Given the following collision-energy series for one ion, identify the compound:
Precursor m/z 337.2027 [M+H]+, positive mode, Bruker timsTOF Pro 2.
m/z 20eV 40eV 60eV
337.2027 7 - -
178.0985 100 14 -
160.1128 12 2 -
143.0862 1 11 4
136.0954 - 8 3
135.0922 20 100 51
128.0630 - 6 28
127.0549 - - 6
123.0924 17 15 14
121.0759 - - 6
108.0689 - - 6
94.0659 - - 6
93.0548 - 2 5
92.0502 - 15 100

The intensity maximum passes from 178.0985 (C9H12N3O+) at low energy to 92.0502 (C6H6N+) at high energy.
Give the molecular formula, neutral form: C20H24N4O. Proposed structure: CN(C)c1ncccc1CNC(=O)N1Cc2ccccc2C2(CC2)C1.
